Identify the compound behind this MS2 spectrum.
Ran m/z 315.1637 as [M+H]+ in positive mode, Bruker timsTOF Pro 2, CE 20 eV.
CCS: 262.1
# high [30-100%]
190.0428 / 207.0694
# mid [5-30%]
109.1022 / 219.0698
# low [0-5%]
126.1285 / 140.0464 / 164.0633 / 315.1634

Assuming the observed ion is [M+H]+, M is 315.1637 - 1.0073 = 314.1564 Da.
Taking C14H20F2N4O2 from the 32 candidates at 10 ppm (+3.2 ppm error, RDBE 6).
Here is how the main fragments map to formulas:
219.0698 C7H9F2N4O2+, loss of C7H12
207.0694 C6H9F2N4O2+, loss of C8H12
190.0428 C6H6F2N3O2+, loss of C8H15N
109.1022 C8H13+, loss of C6H8F2N4O2
Confirmed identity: 3-[(1-cyclopropylcyclobutyl)methyl]-1-[5-(difluoromethoxy)-1-methyl-1H-pyrazol-3-yl]urea, C14H20F2N4O2, Cn1nc(NC(=O)NCC2(C3CC3)CCC2)cc1OC(F)F
